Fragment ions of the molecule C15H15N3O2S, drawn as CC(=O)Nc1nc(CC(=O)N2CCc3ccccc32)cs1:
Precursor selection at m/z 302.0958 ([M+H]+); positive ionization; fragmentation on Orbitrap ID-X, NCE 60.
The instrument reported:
113.0165:100.0
120.0805:42.6
146.0599:24.4
155.0272:17.1
62.0181:11.5
141.0116:8.2
118.0649:5.9
43.0177:5.1
